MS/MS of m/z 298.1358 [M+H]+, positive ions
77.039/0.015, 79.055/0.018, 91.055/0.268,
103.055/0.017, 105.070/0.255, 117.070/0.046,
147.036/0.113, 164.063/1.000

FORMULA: C17H16FN3O
FRAGMENTS: 164.063 C8H7FN3+, 147.036 C8H4FN2+, 117.070 C9H9+, 105.070 C8H9+, 91.055 C7H7+
SMILES: OCCC(Nc1ncnc2ccc(F)cc12)c1ccccc1
INSTRUMENT: Bruker timsTOF Pro 2
COLLISION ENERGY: 40 eV
CCS: 169.5
